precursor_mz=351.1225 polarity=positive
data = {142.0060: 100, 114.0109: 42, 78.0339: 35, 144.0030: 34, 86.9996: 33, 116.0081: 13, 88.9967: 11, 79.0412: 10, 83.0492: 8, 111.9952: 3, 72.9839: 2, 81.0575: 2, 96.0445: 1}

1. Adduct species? [M+H]+
2. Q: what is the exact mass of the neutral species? 350.1146
3. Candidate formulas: C19H20F2O2S (0.0 ppm), C16H19ClN4O3 (+1.9 ppm), C14H16ClFN8 (-5.2 ppm); 100 CHNOPSFCl formulas within 10 ppm
4. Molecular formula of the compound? C16H19ClN4O3
5. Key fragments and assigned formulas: 142.0060 C6H5ClNO+; 114.0109 C5H5ClN+; 83.0492 C5H7O+; 79.0412 C5H5N+; 78.0339 C5H4N+
6. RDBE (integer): 9
7. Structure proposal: Cn1cc(Cl)cc1C(=O)NCC1CCOC1c1nc(C2CC2)no1
8. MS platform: Bruker timsTOF Pro 2
9. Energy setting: 60 eV
10. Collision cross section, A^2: 182.0
